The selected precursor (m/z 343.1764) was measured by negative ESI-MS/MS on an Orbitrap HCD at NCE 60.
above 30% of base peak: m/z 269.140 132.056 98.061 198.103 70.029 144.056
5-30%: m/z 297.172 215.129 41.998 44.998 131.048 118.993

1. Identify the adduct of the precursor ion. [M+HCOO]-
2. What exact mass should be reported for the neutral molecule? 298.1794
3. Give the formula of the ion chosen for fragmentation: C18H23N4O3-
4. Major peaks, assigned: 297.172 C17H21N4O-, 269.140 C15H17N4O-, 215.129 C12H15N4-, 198.103 C12H12N3-, 144.056 C8H6N3-, 132.056 C7H6N3-, 98.061 C5H8NO-, 70.029 C3H4NO-
5. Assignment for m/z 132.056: C7H6N3-
6. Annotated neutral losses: CH2O2 (formic acid from the adduct) to 297.172, C3H6O2 (C3H6O2 (methyl acetate or propionic acid)) to 269.140
7. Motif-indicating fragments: 41.998 = cyanate
8. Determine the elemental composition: C17H22N4O
9. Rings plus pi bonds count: 9
10. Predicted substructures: amide; aniline nitrogen; benzene ring; piperidine; imidazole
11. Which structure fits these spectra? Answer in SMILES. C1CCC1C(=O)NC1CCN(c2nc3ccccc3[nH]2)CC1
